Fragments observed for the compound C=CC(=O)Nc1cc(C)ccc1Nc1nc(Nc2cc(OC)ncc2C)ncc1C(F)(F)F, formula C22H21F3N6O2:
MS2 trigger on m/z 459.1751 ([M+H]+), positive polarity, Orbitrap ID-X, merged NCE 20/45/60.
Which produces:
mass | 55.0179 | 125.0709 | 139.0866 | 159.0918 | 164.0819 | 173.1076 | 222.0839 | 247.0794 | 269.0648 | 283.0808 | 365.1520 | 367.1303 | 387.1367 | 405.1650 | 427.1491 | 459.1753
Abund | 76 | 16 | 23 | 92 | 48 | 27 | 12 | 14 | 11 | 15 | 71 | 14 | 10 | 15 | 10 | 100
ann | C3H3O+ | C6H9N2O+ | C7H11N2O+ | C10H11N2+ | - | - | - | C12H9F2N4+ | C11H8F3N4O+ | C12H10F3N4O+ | C19H18FN6O+ | - | C21H16FN6O+ | C19H20F3N6O+ | C21H18F3N6O+ | C22H22F3N6O2+
